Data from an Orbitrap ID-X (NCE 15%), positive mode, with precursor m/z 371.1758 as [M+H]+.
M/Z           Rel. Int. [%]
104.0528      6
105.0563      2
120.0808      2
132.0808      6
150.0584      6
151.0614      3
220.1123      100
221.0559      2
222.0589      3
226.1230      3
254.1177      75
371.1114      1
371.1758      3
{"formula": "C24H22N2O2", "smiles": "O=C(COc1ccccc1)NCC(c1ccccc1)c1c[nH]c2ccccc12"}
